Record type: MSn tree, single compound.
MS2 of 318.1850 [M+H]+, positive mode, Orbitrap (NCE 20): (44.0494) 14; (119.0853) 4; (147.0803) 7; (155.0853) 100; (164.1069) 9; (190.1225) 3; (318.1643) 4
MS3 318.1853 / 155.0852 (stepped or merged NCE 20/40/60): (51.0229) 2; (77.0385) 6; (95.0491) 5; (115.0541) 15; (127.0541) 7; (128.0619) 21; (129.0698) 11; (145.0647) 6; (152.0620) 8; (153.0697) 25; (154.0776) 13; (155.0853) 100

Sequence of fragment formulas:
C22H24NO+, minus C10H13NO gives C12H11+
{"formula": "C22H23NO", "smiles": "Cc1cccc(CCC(=O)NC(C)c2cccc3ccccc23)c1"}
